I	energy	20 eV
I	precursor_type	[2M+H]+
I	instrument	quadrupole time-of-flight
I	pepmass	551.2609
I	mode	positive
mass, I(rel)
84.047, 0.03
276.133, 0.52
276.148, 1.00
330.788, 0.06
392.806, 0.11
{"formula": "C14H17N3O3", "precursor_ion": "C28H35N6O6+", "fragments": "276.133 C14H18N3O3+", "name": "8-(2-methylpiperazine-1-carbonyl)-3,4-dihydro-2H-1,4-benzoxazin-3-one", "smiles": "CC1CNCCN1C(=O)c1cccc2c1OCC(=O)N2"}
